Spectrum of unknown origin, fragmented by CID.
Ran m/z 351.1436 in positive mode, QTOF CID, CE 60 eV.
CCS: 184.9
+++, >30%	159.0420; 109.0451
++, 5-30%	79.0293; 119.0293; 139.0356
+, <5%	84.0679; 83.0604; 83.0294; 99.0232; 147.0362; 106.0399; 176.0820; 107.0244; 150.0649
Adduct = [M+H]+
Precursor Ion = C17H18F3N4O+
Formula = C17H17F3N4O
Rdbe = 10
Groups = amide, tertiary amine, benzene ring, piperazine, trifluoromethyl
Smiles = C1CN(Cc2ccc(C(F)(F)F)cc2)CCN1C(=O)c1cnccn1
Name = 2-(4-{[4-(trifluoromethyl)phenyl]methyl}piperazine-1-carbonyl)pyrazine
